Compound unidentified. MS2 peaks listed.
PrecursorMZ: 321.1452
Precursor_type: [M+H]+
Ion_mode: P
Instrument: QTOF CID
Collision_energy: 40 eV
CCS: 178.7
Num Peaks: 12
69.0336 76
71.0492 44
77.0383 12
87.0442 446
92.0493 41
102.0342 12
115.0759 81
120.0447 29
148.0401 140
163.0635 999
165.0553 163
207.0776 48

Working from [M+H]+: M = 321.1452 - 1.0073 = 320.1379 Da.
45 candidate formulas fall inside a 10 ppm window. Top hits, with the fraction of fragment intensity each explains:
C16H20N2O5 +2.2 ppm, 100%
C14H17FN6O2 -5.6 ppm, 100%
C15H21N4O2P -7.2 ppm, 98%
C16H21ClN4O -7.7 ppm, 98%
Equal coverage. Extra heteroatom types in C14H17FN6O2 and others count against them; C16H20N2O5 stands (+2.2 ppm, RDBE 8).
With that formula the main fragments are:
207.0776 C10H11N2O3+, loss of C6H10O2
148.0401 C8H6NO2+, loss of C8H15NO3
115.0759 C6H11O2+, loss of C10H10N2O3
87.0442 C4H7O2+, loss of C12H14N2O3
69.0336 C4H5O+, loss of C12H16N2O4
Structural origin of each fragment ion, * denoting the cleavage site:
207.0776 *c1nnc(-c2ccc(OC)c(OC)c2)o1
115.0759 *C1(OCC)CCOC1
87.0442 *OC1(*)CCOC1
69.0336 *C1(*)CCOC1
Final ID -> CCOC1(c2nnc(-c3ccc(OC)c(OC)c3)o2)CCOC1 | C16H20N2O5
